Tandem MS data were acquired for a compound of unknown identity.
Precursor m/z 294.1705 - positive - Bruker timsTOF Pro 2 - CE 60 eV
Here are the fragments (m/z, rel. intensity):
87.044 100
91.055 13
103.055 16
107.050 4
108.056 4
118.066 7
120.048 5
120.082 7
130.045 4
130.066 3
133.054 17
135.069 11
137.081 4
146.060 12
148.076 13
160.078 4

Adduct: [M+H]+
Precursor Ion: C16H24NO4+
Fragments: 148.076 C9H10NO+; 133.054 C8H7NO+; 103.055 C8H7+; 91.055 C7H7+; 87.044 C4H7O2+
Formula: C16H23NO4
Smiles: CCOC(=O)CCCN1CCOC(c2cccc(O)c2)C1
